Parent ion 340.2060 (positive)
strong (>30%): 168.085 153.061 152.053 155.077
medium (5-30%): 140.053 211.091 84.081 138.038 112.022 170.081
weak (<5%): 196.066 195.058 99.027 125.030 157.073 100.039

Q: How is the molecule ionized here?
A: [M+H]+
Q: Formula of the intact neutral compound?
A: C17H29N3O2S
Q: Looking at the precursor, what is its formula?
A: C17H30N3O2S+
Q: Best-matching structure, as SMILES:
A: C(=O)(NCCc1nc(C(C)(C)C)cs1)N1CCC(OCC)CC1
Q: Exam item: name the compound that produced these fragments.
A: N-[2-(4-tert-butyl-1,3-thiazol-2-yl)ethyl]-4-ethoxypiperidine-1-carboxamide
Q: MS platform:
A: Bruker timsTOF Pro 2
Q: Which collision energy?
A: 60 eV
Q: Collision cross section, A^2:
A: 187.0
